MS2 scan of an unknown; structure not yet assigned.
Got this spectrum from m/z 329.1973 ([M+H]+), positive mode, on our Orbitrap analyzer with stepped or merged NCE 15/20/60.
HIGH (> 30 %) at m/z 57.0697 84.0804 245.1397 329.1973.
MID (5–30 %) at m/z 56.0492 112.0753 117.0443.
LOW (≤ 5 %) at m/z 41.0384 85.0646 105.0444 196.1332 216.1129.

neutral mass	328.1899
precursor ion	C18H25N4O2+
fragments	245.1397 C13H17N4O+, 84.0804 C5H10N+, 57.0697 C4H9+
diagnostic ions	84.0804 = tetrahydropyridinium (piperidine type); 57.0697 = butyl cation
formula	C18H24N4O2
rdbe	9
groups	amide; nitrile; pyridine; piperidine
smiles	CCC(C)C(=O)N1CCCC(C(=O)NCc2ccnc(C#N)c2)C1
